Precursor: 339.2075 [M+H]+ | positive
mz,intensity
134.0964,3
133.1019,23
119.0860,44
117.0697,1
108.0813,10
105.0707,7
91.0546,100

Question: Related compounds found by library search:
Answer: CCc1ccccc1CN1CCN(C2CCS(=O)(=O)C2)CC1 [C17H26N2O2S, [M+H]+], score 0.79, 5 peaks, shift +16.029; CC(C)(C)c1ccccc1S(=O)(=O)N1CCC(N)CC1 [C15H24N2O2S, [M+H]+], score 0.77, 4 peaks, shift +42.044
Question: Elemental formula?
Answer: C21H26N2O2
Question: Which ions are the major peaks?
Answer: 133.1019 C10H13+; 119.0860 C9H11+; 108.0813 C7H10N+; 105.0707 C8H9+; 91.0546 C7H7+
Question: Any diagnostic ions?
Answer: 91.0546 = benzyl/tropylium
Question: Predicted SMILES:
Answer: CCc1ccc(CCC(=O)NC(C)C(=O)NCc2ccccc2)cc1
Question: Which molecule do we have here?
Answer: N-benzyl-2-[3-(4-ethylphenyl)propanamido]propanamide
Question: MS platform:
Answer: Bruker timsTOF Pro 2
Question: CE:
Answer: 40 eV
Question: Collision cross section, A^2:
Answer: 184.5
